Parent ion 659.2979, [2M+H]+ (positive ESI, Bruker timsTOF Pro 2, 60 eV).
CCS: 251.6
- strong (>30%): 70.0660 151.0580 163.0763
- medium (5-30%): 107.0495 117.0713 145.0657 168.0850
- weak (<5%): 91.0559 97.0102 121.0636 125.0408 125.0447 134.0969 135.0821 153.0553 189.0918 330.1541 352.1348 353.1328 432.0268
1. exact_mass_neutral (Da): 329.1449
2. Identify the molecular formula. C19H23NO2S
3. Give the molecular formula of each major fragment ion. 168.0850 C9H14NS+, 163.0763 C10H11O2+, 151.0580 C9H11S+, 107.0495 C7H7O+, 70.0660 C4H8N+
4. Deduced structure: Cc1ccc(C2CCCN2C(=O)CCCc2ccc(O)cc2)s1
5. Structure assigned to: 4-(4-hydroxyphenyl)-1-[2-(5-methylthiophen-2-yl)pyrrolidin-1-yl]butan-1-one
